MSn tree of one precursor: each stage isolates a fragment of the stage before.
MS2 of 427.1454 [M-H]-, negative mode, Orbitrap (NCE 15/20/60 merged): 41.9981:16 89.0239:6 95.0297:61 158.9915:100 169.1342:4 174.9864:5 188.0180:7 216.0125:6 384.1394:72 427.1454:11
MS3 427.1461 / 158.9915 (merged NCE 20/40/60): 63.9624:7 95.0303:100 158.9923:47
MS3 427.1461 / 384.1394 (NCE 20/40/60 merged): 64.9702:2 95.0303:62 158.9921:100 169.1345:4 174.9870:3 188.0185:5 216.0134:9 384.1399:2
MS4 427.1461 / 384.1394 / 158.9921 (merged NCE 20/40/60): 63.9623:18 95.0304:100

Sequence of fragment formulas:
C18H24FN4O5S-, minus CHNO gives C17H23FN3O4S-, minus C11H19N3O2 gives C6H4FO2S-
Candidate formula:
C18H25FN4O5S
Can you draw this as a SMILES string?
NC(=O)N1CCCC(CNC(=O)C2CC(O)CN2S(=O)(=O)c2ccc(F)cc2)C1
